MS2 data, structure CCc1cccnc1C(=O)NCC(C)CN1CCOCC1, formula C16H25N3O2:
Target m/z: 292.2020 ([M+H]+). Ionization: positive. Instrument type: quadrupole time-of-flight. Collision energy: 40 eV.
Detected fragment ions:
30-100% at m/z 106.0657, 133.0766, 134.0605, 163.0871.
5-30% at m/z 205.1341, 100.0763.
0-5% at m/z 187.1236, 142.1233, 78.0346, 118.0532, 152.0709.
CCS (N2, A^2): 168.9
